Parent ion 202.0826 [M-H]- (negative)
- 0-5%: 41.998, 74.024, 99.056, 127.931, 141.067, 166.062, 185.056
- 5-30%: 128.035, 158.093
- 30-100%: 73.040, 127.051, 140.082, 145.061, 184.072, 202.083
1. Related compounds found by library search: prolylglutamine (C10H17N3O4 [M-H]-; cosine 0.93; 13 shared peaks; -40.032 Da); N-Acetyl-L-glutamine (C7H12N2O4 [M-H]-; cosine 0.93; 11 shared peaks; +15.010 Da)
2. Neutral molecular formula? C7H13N3O4
3. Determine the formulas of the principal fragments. 184.072 C7H10N3O3-, 140.082 C6H10N3O-, 127.051 C5H7N2O2-
4. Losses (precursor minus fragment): H2O (water) to 184.072; C2H5NO2 (glycine) to 127.051
5. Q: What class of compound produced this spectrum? Organic acids and derivatives > Carboxylic acids and derivatives > Amino acids, peptides, and analogues
6. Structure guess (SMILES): NCC(=O)NC(CCC(N)=O)C(=O)O
7. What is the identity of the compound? Glycyl-l-glutamine
8. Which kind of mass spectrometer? Orbitrap ID-X
9. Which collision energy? NCE 20%
